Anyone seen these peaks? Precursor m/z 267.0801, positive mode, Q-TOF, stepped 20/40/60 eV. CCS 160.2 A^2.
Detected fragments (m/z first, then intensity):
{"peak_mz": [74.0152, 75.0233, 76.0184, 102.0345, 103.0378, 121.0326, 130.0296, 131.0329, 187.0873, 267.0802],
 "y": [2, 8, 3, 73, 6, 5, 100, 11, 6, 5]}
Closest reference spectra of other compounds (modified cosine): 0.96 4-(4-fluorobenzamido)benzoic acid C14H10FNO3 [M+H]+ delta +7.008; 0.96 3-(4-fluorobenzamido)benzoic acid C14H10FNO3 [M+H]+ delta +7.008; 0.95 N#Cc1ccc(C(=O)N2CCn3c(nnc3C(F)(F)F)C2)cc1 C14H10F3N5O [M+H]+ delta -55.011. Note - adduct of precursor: [M+H]+. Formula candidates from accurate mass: C12H14N2O3S (+1.2 ppm), C7H9F3N6O2 (-4.1 ppm), C9H12F2N2O5 (+5.2 ppm); 31 CHNOPSFCl formulas within 10 ppm. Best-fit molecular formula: C12H14N2O3S. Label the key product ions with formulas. 187.0873 C11H11N2O+, 130.0296 C8H4NO+, 121.0326 C4H9O2S+, 102.0345 C7H4N+, 75.0233 C6H3+. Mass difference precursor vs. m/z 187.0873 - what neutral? CH4O2S. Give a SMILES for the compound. CC(CS(C)(=O)=O)NC(=O)c1ccc(C#N)cc1. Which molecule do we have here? 4-cyano-N-(1-methanesulfonylpropan-2-yl)benzamide.
